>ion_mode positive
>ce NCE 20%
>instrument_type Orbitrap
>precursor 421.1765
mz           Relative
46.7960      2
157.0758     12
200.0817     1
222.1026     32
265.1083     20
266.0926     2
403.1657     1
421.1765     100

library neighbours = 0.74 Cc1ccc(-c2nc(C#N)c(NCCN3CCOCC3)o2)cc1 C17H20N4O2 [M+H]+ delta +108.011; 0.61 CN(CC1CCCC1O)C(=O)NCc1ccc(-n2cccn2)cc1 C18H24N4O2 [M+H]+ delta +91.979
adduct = [M+H]+
formula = C25H20N6O
precursor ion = C25H21N6O+
groups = amide; benzene ring; indole
smiles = Cn1cc(C=NNC(=O)c2nc(-c3ccccc3)n(-c3ccccc3)n2)c2ccccc21
